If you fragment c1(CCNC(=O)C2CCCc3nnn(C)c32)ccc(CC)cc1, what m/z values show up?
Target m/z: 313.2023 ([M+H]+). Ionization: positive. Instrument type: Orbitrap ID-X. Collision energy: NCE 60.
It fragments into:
major (over 30%) | 137.095 136.087
moderate (5 to 30%) | 164.082 108.081 105.070 67.054
minor (up to 5%) | 133.101 110.096 95.073 95.049 94.065 93.057 91.054 81.070 80.049 79.054
